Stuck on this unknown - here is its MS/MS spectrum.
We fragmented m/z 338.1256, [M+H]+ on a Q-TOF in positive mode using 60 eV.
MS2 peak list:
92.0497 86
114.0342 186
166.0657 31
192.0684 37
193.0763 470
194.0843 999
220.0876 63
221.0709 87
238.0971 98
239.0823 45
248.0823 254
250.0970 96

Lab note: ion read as [M+H]+, so M = 338.1256 - 1.0073 = 337.1183 Da.
59 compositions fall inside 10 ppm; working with C17H15N5O3 (+2.5 ppm; RDBE 13).
Annotated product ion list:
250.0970 C15H12N3O+, loss of C2H4N2O2
248.0823 C15H10N3O+, loss of C2H6N2O2
238.0971 C14H12N3O+, loss of C3H4N2O2
221.0709 C14H9N2O+, loss of C3H7N3O2
220.0876 C14H10N3+, loss of C3H6N2O3
194.0843 C13H10N2+, loss of C4H6N3O3
193.0763 C13H9N2+, loss of C4H7N3O3
192.0684 C13H8N2+, loss of C4H8N3O3
92.0497 C6H6N+, loss of C11H10N4O3
Parts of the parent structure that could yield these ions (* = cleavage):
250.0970 *C(*)NC(=O)c1ccc(-n2cnc3ccccc32)cc1
248.0823 *C(*)NC(=O)c1ccc(-n2cnc3ccccc32)cc1
238.0971 *NC(=O)c1ccc(-n2cnc3ccccc32)cc1
221.0709 *C(=O)c1ccc(-n2cnc3ccccc32)cc1
So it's c1cc(-n2cnc3ccccc32)ccc1C(=O)NC(C(N)=O)C(N)=O, which fits C17H15N5O3.
